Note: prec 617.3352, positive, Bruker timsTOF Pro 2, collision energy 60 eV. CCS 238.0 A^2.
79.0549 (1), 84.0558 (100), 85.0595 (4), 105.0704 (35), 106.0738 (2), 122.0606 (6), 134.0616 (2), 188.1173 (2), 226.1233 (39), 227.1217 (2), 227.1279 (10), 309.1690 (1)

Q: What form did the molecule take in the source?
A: [2M+H]+
Q: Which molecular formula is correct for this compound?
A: C18H20N4O
Q: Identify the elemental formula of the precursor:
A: C36H41N8O2+
Q: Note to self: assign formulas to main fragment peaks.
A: 226.1233 C15H16NO+, 122.0606 C7H8NO+, 105.0704 C8H9+, 84.0558 C3H6N3+
Q: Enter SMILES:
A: Cc1ccccc1COc1cccc(NCc2nncn2C)c1
